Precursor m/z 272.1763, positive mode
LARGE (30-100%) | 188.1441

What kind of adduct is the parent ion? [M+H]+. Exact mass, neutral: 271.1685. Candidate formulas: C16H21N3O (+2.1 ppm), C13H22FN3O2 (-2.1 ppm), C11H21F4N3 (+6.9 ppm); 8 CHNOPSFCl formulas within 10 ppm. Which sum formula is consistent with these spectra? C16H21N3O. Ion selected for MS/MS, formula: C16H22N3O+. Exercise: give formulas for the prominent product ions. 188.1441 C13H18N+. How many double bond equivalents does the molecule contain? 8. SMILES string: Cc1ccc(CC2CCCN2Cc2nnc(C)o2)cc1. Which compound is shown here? 2-methyl-5-({2-[(4-methylphenyl)methyl]pyrrolidin-1-yl}methyl)-1,3,4-oxadiazole. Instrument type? Bruker timsTOF Pro 2. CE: 20 eV. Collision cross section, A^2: 161.3.
